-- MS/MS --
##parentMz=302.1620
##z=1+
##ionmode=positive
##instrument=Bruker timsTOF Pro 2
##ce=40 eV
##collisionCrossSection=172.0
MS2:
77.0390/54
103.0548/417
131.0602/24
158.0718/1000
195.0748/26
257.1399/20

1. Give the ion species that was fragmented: [M+H]+
2. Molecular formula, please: C15H19N5O2
3. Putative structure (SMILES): COC1CC(C(N)=O)N(Cc2cnn(-c3ccccc3)n2)C1
